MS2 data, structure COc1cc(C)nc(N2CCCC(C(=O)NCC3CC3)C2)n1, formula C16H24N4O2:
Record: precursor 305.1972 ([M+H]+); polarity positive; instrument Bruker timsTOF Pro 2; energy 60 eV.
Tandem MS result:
s over 30%	123.056 [C6H7N2O+] 152.083 [C7H10N3O+] 178.098 [C9H12N3O+]
m 5 to 30%	83.024 84.045 [C4H6NO+] 95.061 [C5H7N2+] 141.067 162.067 [C8H8N3O+] 163.074 164.082 [C8H10N3O+] 166.098 [C8H12N3O+] 206.130 [C11H16N3O+]
